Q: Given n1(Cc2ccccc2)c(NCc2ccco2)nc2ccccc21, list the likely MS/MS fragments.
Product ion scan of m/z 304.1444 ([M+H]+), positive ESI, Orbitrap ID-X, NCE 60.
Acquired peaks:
53.0385 181 C4H5+
81.0333 999 C5H5O+
91.0541 365 C7H7+
222.1034 38 C14H12N3+
